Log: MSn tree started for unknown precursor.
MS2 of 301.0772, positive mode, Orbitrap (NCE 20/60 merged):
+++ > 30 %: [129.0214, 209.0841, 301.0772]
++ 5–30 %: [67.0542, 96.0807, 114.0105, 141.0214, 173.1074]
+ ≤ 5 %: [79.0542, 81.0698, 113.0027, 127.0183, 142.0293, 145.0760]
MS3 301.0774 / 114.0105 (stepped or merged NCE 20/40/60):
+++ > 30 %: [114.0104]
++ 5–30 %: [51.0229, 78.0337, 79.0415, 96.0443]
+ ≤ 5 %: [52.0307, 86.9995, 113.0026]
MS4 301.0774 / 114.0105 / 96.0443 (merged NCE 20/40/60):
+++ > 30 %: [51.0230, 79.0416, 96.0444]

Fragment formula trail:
C13H18ClN2O2S+, minus C8H13NO2S gives C5H5ClN+
State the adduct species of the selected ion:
[M+H]+
Suggest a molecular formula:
C13H17ClN2O2S
Deduced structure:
O=S1(=O)CCC2(CCCN(c3ccncc3Cl)C2)C1
